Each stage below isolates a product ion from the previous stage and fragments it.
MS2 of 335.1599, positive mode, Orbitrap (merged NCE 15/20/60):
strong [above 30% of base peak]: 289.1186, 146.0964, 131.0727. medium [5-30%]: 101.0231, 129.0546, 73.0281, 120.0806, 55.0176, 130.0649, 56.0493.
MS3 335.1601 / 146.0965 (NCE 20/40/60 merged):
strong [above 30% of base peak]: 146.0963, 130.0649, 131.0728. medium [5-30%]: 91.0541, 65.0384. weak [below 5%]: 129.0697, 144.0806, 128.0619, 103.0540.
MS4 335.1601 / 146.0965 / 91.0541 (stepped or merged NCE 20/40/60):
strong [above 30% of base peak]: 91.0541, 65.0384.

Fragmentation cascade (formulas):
C17H23N2O5+, minus C7H11NO5 gives C10H12N+, minus C3H5N gives C7H7+
Anyone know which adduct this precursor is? [M+H]+. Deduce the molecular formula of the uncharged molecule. C17H22N2O5. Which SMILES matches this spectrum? N(CC1CN(c2ccc(C)cc2)C(=O)O1)C(=O)CCC(=O)OCC.
